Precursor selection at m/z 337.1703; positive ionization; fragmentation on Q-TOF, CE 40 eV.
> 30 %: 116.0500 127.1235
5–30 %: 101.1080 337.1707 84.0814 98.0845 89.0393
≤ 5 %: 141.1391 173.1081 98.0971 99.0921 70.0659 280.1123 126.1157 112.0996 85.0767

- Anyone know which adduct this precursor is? [M+H]+
- Anyone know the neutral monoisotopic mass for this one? 336.1620
- What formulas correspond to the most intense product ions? 141.1391 C8H17N2+; 127.1235 C7H15N2+; 116.0500 C8H6N+; 101.1080 C5H13N2+; 98.0971 C6H12N+; 98.0845 C5H10N2+; 89.0393 C7H5+; 84.0814 C5H10N+
- m/z 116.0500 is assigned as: C8H6N+
- What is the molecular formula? C16H24N4O2S
- Proposed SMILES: CC(CNS(=O)(=O)Cc1cccc(C#N)c1)N1CCN(C)CC1
